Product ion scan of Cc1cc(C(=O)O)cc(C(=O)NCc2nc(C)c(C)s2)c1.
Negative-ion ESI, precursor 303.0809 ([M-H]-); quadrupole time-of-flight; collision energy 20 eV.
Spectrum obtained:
30-100%: 134.061	303.082. 5-30%: 85.012	124.023	173.072	259.091. 0-5%: 225.103.
Ion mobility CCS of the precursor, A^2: 186.7
